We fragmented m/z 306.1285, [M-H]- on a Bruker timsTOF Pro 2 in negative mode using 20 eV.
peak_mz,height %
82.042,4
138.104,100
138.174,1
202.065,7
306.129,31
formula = C15H21N3O2S
precursor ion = C15H20N3O2S-
smiles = O=S(=O)(CCc1ccccc1)Nc1ccnn1CC(C)C
